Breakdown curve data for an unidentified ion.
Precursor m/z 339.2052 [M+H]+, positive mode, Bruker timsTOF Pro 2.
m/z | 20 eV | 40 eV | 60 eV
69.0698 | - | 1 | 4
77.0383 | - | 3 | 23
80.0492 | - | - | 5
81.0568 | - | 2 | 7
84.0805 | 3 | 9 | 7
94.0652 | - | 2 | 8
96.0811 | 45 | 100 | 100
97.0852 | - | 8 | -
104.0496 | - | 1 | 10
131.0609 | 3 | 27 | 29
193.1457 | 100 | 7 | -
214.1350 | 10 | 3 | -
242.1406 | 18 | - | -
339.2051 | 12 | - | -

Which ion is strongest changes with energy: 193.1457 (C10H17N4+) at the low end, 96.0811 (C6H10N+) at the high end.
1. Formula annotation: C17H22N8
2. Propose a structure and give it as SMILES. Cc1nc(C)n(CC2CCCN2Cc2nnnn2-c2ccccc2)n1
